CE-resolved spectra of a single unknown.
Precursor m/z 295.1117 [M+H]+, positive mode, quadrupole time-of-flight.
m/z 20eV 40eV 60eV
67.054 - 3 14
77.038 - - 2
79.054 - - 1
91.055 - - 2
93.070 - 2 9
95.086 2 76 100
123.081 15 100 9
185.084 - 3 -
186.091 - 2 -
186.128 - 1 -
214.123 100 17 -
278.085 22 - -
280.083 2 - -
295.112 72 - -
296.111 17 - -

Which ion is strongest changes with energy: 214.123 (C14H16NO+) at the low end, 95.086 (C7H11+) at the high end.
Question: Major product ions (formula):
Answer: 278.085 C14H16NO3S+, 214.123 C14H16NO+, 123.081 C8H11O+, 95.086 C7H11+, 67.054 C5H7+
Question: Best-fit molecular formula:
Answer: C14H18N2O3S
Question: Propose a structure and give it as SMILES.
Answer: C1CC2CCC1(C(=O)Nc1cccc(S(N)(=O)=O)c1)C2
